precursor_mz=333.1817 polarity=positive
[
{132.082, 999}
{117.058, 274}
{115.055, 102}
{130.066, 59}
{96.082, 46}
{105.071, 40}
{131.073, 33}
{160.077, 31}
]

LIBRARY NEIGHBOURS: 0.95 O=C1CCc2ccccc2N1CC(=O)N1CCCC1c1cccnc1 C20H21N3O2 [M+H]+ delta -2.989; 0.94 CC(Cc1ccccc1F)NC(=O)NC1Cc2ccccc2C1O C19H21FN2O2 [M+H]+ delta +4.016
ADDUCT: [M+H]+
FORMULA: C18H24N2O4
FRAGMENTS: 132.082 C9H10N+, 117.058 C8H7N+, 115.055 C9H7+
SMILES: COCC1(O)CCN(C(=O)CN2C(=O)CCc3ccccc32)CC1
NAME: 1-{2-[4-hydroxy-4-(methoxymethyl)piperidin-1-yl]-2-oxoethyl}-1,2,3,4-tetrahydroquinolin-2-one
INSTRUMENT: Bruker timsTOF Pro 2
COLLISION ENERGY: 60 eV
CCS: 178.8
